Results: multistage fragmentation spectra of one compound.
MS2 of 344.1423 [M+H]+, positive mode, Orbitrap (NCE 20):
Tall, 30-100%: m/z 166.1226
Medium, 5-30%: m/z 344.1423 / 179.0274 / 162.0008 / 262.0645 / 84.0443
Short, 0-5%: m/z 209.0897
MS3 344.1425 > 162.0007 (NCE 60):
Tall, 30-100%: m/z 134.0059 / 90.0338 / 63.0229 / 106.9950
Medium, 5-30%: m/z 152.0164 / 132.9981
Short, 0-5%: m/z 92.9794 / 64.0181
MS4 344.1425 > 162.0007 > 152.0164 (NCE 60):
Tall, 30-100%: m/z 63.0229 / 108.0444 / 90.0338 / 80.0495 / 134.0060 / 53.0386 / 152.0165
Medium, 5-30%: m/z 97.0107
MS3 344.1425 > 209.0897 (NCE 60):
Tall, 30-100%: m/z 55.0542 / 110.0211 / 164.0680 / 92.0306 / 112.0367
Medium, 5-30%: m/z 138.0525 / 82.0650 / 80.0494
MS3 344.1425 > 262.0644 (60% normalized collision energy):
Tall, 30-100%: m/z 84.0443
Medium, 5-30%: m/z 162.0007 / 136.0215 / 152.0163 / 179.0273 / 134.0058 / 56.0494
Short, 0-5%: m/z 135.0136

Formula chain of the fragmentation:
C18H22N3O2S+ -(C10H18N2O)-> C8H4NOS+
C18H22N3O2S+ -(C6H10)-> C12H12N3O2S+
What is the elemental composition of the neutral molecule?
C18H21N3O2S
Structure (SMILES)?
s1ccc2ncc(C(=O)NC3CC(=O)N(C4CCCCC4)C3)cc12
Any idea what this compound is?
N-(1-cyclohexyl-5-oxopyrrolidin-3-yl)thieno[3,2-b]pyridine-6-carboxamide
